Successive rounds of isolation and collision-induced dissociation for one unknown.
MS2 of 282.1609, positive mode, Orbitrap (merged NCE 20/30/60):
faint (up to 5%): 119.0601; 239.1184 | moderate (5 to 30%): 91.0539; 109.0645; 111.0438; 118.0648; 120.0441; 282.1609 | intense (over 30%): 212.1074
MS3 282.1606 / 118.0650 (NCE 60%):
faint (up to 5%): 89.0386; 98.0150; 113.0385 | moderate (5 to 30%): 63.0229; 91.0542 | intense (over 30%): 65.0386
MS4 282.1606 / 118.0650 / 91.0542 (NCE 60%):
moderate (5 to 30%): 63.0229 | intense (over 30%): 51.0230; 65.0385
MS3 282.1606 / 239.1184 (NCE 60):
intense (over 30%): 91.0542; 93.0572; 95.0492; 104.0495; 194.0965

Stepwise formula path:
C17H20N3O+, minus C9H12N2O gives C8H8N+, minus CHN gives C7H7+
C17H20N3O+, minus C2H5N gives C15H15N2O+
{"adduct": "[M+H]+", "formula": "C17H19N3O", "name": "phentolamine", "smiles": "Cc1ccc(N(CC2=NCCN2)c2cccc(O)c2)cc1"}
